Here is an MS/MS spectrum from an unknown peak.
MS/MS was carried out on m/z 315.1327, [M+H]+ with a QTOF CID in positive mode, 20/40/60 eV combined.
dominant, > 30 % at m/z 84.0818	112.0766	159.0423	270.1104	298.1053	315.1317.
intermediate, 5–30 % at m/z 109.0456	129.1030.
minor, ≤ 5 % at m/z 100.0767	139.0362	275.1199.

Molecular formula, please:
C15H17F3N2O2
Candidate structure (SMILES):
NC(=O)C1CCCN(C(=O)Cc2cccc(C(F)(F)F)c2)C1
Compound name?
1-{2-[3-(trifluoromethyl)phenyl]acetyl}piperidine-3-carboxamide
